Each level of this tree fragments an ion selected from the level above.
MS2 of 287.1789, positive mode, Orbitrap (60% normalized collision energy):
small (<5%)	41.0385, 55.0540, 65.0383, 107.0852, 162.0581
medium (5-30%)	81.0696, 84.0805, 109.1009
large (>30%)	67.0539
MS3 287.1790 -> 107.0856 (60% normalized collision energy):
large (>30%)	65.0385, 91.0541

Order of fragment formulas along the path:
C14H27N2O2S+ -(C6H16N2O2S)-> C8H11+
How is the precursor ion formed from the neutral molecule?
[M+H]+
Assigned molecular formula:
C14H26N2O2S
Annotation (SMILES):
CS(=O)(=O)N1CCCC(NC2CCC23CCCC3)C1
